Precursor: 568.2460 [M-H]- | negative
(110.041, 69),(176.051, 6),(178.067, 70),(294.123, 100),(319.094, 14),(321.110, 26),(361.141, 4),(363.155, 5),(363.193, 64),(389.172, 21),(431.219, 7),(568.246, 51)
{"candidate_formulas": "C26H35N9O4S (0.0 ppm), C26H45Cl2NO8 (+1.9 ppm), C31H32FN7O3 (-3.1 ppm), C20H43ClF3N7O2S2 (-4.8 ppm); 203 CHNOPSFCl formulas within 5 ppm", "formula": "C31H32FN7O3", "fragments": "363.193 C20H23N6O-, 321.110 C16H13N6O2-, 319.094 C16H11N6O2-, 294.123 C17H16N3O2-, 110.041 C6H5FN-", "smiles": "CN(C)C(=O)c1cc2cnc(Nc3ccc(NC(=O)C4(C(=O)Nc5ccc(F)cc5)CC4)cc3)nc2n1C1CCCC1", "name": "CDK9-IN-8", "instrument": "Orbitrap ID-X", "collision_energy": "merged NCE 20/45/60"}
